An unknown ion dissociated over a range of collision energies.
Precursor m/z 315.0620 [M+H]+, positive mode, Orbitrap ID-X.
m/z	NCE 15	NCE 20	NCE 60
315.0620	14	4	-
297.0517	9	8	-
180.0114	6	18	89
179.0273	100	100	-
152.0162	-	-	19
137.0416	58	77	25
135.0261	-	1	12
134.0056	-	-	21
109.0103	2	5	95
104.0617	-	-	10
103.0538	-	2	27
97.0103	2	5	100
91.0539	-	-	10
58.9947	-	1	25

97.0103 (C5H5S+) becomes the base peak at high energy, while 179.0273 (C8H7N2OS+) holds that role at low energy.
Fragments: 179.0273 C8H7N2OS+, 152.0162 C7H6NOS+, 137.0416 C8H9S+, 135.0261 C8H7S+, 134.0056 C7H4NS+, 109.0103 C6H5S+, 97.0103 C5H5S+
Formula: C16H14N2OS2
Smiles: O=C(NCC1(c2ccsc2)CC1)c1nc2ccccc2s1
